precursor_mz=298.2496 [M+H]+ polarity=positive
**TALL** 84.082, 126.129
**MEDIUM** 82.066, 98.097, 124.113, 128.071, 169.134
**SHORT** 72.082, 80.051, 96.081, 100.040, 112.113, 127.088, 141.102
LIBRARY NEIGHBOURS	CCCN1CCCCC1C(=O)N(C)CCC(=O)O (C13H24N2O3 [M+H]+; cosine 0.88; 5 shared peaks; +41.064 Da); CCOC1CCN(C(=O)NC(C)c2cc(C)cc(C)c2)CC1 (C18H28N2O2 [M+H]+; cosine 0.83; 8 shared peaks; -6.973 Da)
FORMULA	C16H31N3O2
FRAGMENTS	126.129 C8H16N+, 98.097 C6H12N+, 84.082 C5H10N+
DIAGNOSTIC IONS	84.082 = tetrahydropyridinium (piperidine type)
SMILES	CCCN1CCC(NC(=O)N2CCC(OCC)CC2)CC1
INSTRUMENT	Bruker timsTOF Pro 2
COLLISION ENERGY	60 eV
CCS	178.1
